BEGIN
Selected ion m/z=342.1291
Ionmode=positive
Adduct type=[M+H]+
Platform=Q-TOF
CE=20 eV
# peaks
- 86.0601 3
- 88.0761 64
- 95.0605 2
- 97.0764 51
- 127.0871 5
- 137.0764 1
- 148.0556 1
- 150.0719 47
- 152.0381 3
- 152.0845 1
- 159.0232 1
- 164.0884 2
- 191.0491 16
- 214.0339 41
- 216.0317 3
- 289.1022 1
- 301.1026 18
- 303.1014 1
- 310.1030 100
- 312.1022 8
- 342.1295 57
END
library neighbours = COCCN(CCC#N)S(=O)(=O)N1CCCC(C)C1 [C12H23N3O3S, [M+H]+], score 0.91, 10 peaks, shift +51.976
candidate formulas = C15H20FN3O3S (+2.6 ppm), C11H19F3N5O2P (-3.0 ppm), C15H23N3O2S2 (-3.9 ppm), C10H15N9O5 (+6.5 ppm); 63 CHNOPSFCl formulas within 10 ppm
formula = C15H20FN3O3S
fragments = 310.1030 C14H17FN3O2S+, 97.0764 C5H9N2+, 88.0761 C4H10NO+
smiles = COCCN(CCC#N)S(=O)(=O)N1CCc2cc(F)ccc2C1
